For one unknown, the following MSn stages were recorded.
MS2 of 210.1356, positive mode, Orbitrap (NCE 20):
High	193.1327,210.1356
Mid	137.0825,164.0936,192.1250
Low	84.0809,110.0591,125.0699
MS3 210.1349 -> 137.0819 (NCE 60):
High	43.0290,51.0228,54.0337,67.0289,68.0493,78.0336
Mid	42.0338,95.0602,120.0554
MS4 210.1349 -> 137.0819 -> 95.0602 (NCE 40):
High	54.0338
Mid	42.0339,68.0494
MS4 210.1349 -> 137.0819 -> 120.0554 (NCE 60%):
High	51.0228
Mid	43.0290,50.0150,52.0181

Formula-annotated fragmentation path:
C9H16N5O+ -(C3H7NO)-> C6H9N4+ -(CH2N2)-> C5H7N2+
C9H16N5O+ -(C3H7NO)-> C6H9N4+ -(H3N)-> C6H6N3+
1. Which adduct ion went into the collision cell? [M+H]+
2. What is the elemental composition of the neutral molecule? C9H15N5O
3. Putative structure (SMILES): N=c1nc(N2CCCCC2)cc(N)n1O
4. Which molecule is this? minoxidil
